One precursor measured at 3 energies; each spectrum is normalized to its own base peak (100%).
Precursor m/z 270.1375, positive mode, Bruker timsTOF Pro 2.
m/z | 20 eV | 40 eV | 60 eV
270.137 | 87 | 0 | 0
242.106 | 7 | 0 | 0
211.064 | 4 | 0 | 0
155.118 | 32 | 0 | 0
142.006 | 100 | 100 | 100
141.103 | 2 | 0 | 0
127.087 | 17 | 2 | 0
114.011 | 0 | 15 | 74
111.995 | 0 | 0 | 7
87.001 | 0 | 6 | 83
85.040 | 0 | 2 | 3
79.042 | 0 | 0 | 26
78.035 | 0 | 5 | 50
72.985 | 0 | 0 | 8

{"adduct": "[M+H]+", "fragments": "155.118 C8H15N2O+, 142.006 C6H5ClNO+, 127.087 C6H11N2O+, 114.011 C5H5ClN+, 79.042 C5H5N+, 78.035 C5H4N+", "formula": "C13H20ClN3O", "smiles": "CCCN(C(=O)c1cc(Cl)cn1C)C1CCNC1"}
